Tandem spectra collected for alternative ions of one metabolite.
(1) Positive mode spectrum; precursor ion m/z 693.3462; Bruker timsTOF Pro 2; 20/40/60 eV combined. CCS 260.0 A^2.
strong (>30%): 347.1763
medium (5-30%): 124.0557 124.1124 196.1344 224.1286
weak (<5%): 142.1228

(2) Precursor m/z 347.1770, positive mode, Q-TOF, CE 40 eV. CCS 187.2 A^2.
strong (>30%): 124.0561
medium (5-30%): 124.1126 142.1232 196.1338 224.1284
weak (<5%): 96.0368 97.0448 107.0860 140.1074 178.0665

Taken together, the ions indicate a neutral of 346.1695 from 693.3462 as [2M+H]+; 346.1697 from 347.1770 as [M+H]+.
1. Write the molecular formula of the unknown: C19H23FN2O3
2. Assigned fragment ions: from the [2M+H]+ precursor, 347.1763 C19H24FN2O3+, 224.1286 C12H18NO3+, 124.1124 C8H14N+, 124.0557 C7H7FN+
3. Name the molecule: 1-(4-fluorophenyl)-4-[4-(1-hydroxycyclopropyl)piperidine-1-carbonyl]pyrrolidin-2-one
4. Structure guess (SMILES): C1C(=O)N(c2ccc(F)cc2)CC1C(=O)N1CCC(C2(O)CC2)CC1
